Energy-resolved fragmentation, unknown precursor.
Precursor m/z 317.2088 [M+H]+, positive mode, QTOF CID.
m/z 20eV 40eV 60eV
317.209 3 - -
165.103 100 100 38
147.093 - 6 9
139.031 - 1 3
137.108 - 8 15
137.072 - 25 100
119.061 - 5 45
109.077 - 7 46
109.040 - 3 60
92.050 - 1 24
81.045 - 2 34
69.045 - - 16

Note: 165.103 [C9H13N2O+] is the top peak at low CE, replaced by 137.072 [C7H9N2O+] once the energy is high.
Question: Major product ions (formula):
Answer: 165.103 C9H13N2O+, 137.108 C8H13N2+, 137.072 C7H9N2O+, 119.061 C7H7N2+, 109.077 C6H9N2+, 92.050 C6H6N+, 81.045 C4H5N2+
Question: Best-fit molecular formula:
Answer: C16H24N6O
Question: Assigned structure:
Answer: CCn1cc(C(=O)N2CCCC(n3cncn3)C2)c(C(C)C)n1
Question: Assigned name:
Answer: 1-[1-ethyl-3-(propan-2-yl)-1H-pyrazole-4-carbonyl]-3-(1H-1,2,4-triazol-1-yl)piperidine
